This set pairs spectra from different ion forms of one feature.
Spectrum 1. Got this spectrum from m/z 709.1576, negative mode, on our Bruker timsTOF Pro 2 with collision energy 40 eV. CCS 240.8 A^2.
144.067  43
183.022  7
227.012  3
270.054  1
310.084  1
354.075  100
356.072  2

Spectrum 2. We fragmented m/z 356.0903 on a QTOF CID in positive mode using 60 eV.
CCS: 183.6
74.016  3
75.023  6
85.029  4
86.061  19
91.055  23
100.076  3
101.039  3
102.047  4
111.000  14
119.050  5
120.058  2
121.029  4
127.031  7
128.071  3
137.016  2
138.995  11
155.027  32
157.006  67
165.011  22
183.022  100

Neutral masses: 355.0824 from 709.1576 as [2M-H]-; 355.0830 from 356.0903 as [M+H]+.
What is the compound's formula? C16H18ClNO6
Label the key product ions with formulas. from the [2M-H]- precursor, 354.075 C16H17ClNO6-; 227.012 C10H8ClO4-; 183.022 C9H8ClO2-; 144.067 C6H10NO3-
Write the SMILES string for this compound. C(=O)(O)CC1CN(C(=O)Cc2cc(Cl)c3c(c2)OCCO3)CCO1
Which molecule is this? 2-{4-[2-(8-chloro-2,3-dihydro-1,4-benzodioxin-6-yl)acetyl]morpholin-2-yl}acetic acid
